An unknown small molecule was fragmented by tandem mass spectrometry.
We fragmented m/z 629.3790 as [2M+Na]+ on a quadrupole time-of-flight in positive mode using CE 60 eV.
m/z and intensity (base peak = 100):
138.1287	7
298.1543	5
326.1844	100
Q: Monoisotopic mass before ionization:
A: 303.1947
Q: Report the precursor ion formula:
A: C34H50N6NaO4+
Q: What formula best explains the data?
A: C17H25N3O2
Q: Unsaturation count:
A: 7
Q: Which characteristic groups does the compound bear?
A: amide, methoxy, tertiary amine, pyridine, piperidine
Q: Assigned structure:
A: COc1cc(C)cnc1C(=O)NCC1CCN(C2CC2)CC1
